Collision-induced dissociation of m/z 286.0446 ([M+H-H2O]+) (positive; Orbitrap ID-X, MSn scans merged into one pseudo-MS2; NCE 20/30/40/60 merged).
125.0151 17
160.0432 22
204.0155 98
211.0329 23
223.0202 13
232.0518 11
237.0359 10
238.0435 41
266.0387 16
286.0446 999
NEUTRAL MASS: 303.0478
CANDIDATE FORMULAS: C14H10FN3O2S (+0.4 ppm), C12H4F3N7 (-0.5 ppm), C16H14ClNOS (-1.9 ppm), C17H9N3OS (+4.1 ppm), C9H10F5N3OS (+4.7 ppm); 26 CHNOPSFCl formulas within 5 ppm
FORMULA: C14H10FN3O2S
RDBE: 11
SMILES: Cc1cnc(NC(=O)c2c[nH]c3c(F)cccc3c2=O)s1
